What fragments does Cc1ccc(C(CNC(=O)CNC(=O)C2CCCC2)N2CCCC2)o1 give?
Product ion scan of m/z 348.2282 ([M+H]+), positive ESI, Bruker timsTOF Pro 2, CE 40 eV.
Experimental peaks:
69.070	55	C5H9+
82.065	17	C5H8N+
97.065	100	C6H9O+
98.097	46	C6H12N+
106.066	11	C7H8N+
124.076	73	C7H10NO+
126.092	46	C7H12NO+
154.087	40	C8H12NO2+
